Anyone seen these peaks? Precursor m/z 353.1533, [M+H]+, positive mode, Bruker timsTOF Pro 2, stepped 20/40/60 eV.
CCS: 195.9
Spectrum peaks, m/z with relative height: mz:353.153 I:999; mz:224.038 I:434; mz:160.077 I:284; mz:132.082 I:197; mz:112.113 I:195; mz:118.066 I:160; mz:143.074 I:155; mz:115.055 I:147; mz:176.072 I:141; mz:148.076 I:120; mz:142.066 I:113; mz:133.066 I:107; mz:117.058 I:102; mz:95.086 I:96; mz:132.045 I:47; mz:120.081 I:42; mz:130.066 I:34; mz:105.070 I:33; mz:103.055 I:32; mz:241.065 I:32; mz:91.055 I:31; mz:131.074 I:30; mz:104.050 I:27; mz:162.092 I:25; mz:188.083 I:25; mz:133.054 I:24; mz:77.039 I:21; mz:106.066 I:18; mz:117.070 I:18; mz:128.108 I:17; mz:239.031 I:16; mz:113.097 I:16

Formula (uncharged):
C17H24N2O4S
Substructures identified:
lactam; sulfonamide; benzene ring
Assigned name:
N-[(4,4-dimethyloxolan-2-yl)methyl]-2-oxo-2,3,4,5-tetrahydro-1H-1-benzazepine-7-sulfonamide
Deduced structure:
CC1(C)COC(CNS(=O)(=O)c2ccc3c(c2)CCCC(=O)N3)C1
